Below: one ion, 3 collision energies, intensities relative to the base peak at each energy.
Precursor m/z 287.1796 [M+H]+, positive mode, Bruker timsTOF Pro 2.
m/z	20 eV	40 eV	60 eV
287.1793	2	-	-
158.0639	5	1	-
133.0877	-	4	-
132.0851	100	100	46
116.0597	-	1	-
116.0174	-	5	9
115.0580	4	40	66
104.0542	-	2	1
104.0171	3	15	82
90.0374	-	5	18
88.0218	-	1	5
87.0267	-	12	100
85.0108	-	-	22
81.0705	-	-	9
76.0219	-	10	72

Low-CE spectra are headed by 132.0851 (C6H14NS+); high-CE spectra are headed by 87.0267 (C4H7S+).
Question: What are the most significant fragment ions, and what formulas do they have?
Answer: 132.0851 C6H14NS+, 115.0580 C6H11S+, 104.0171 C3H6NOS+, 90.0374 C3H8NS+, 87.0267 C4H7S+, 85.0108 C4H5S+, 76.0219 C2H6NS+
Question: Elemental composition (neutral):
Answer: C14H26N2O2S
Question: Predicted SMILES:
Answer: C1CSCCN(C(=O)NC2CC(C)OC(C)C2)C1C
